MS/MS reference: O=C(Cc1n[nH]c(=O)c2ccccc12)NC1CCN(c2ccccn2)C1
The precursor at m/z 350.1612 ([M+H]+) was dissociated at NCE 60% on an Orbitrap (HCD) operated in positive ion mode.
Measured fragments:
1) 95.0604 4 = C5H7N2+
2) 96.0444 18 = C5H6NO+
3) 103.0542 40
4) 107.0604 24 = C6H7N2+
5) 119.0604 16 = C7H7N2+
6) 130.0652 4 = C9H8N+
7) 131.0492 8
8) 131.0605 7 = C8H7N2+
9) 132.0683 19 = C8H8N2+
10) 145.0762 14 = C9H9N2+
11) 147.0918 100 = C9H11N2+
12) 159.0554 53 = C9H7N2O+
13) 164.1185 15 = C9H14N3+
14) 172.0872 4 = C10H10N3+
15) 187.0506 24 = C10H7N2O2+
16) 190.0977 33 = C10H12N3O+
